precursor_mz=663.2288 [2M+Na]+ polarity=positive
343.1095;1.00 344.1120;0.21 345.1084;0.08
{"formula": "C16H20N2O3S", "instrument": "Bruker timsTOF Pro 2", "collision_energy": "20 eV", "ccs": "249.9"}
